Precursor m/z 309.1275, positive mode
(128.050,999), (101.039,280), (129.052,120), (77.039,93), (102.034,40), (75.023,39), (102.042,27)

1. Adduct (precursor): [M+H]+
2. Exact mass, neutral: 308.1195
3. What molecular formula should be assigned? C15H20N2O3S
4. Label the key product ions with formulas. 128.050 C9H6N+; 77.039 C6H5+
5. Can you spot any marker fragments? 77.039 = phenyl
6. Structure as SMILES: CC(C)CC(CO)NS(=O)(=O)c1cccc2cccnc12
7. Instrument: Bruker timsTOF Pro 2
8. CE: 60 eV
9. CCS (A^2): 168.3
